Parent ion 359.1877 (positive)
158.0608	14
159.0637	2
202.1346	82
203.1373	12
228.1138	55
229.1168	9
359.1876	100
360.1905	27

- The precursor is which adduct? [M+H]+
- Formulas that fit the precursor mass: C22H22N4O (+3.0 ppm), C15H32Cl2N2O3 (+4.0 ppm), C14H26N6O3S (+4.8 ppm), C11H24F2N6O5 (+7.8 ppm); 58 CHNOPSFCl formulas within 10 ppm
- Candidate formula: C22H22N4O
- Structure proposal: Cc1ccc2cc(C(=O)N3CCC(c4nc5ccccc5[nH]4)CC3)[nH]c2c1
- MS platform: Bruker timsTOF Pro 2
- CE: 20 eV
- Collision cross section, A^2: 191.0
